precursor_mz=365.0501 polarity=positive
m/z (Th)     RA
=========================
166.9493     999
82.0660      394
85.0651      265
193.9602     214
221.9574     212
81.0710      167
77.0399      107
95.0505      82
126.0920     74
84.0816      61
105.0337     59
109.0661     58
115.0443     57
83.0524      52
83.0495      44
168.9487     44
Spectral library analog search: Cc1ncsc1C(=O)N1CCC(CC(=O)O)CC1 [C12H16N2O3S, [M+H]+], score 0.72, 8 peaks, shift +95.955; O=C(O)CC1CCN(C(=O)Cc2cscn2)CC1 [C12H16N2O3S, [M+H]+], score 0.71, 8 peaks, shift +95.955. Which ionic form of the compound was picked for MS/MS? [M+H]+. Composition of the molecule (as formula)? C16H17BrN2O3. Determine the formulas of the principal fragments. 221.9574 C9H5BrNO+, 193.9602 C8H5BrN+, 85.0651 C5H9O+, 82.0660 C5H8N+, 81.0710 C6H9+. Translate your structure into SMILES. c1c(C(=O)N2CCC(CC(=O)O)CC2)[nH]c2ccc(Br)cc12. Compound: 2-[1-(5-bromo-1H-indole-2-carbonyl)piperidin-4-yl]acetic acid. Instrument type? Bruker timsTOF Pro 2. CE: 60 eV. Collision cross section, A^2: 182.0.
